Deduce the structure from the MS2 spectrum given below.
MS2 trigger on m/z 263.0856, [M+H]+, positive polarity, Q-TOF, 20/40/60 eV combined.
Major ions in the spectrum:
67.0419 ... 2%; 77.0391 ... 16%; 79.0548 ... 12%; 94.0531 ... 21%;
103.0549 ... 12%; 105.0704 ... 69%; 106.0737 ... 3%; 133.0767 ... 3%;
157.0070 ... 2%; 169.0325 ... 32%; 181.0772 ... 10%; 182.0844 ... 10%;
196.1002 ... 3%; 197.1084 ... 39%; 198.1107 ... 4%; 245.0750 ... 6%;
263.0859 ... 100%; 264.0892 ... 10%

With [M+H]+ as the ion type, we get M = 263.0856 - 1.0073 = 262.0783.
Exam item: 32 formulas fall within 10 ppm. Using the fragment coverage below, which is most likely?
C10H15FN2O3S -1.6 ppm, 72%
C11H8F2N6 +1.8 ppm, 74%
C8H9F3N6O -2.6 ppm, 74%
C13H14N2O2S +2.8 ppm, 95%
Note: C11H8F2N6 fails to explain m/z 245.0750, but C13H14N2O2S accounts for it as C13H13N2OS+.
The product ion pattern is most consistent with C13H14N2O2S (mass error +2.8 ppm, RDBE 8).
Subformula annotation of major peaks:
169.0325 C8H9O2S+, loss of C5H6N2
105.0704 C8H9+, loss of C5H6N2O2S
103.0549 C8H7+, loss of C5H8N2O2S
94.0531 C5H6N2+, loss of C8H9O2S
77.0391 C6H5+, loss of C7H10N2O2S; phenyl
For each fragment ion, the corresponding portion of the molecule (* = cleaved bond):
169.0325 *S(=O)(=O)c1ccc(C)c(C)c1
105.0704 *c1ccc(C)c(C)c1
103.0549 *c1ccc(C)c(C)c1
94.0531 *Nc1ccccn1
Solution: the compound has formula C13H14N2O2S and SMILES Cc1ccc(S(=O)(=O)Nc2ccccn2)cc1C.
Exact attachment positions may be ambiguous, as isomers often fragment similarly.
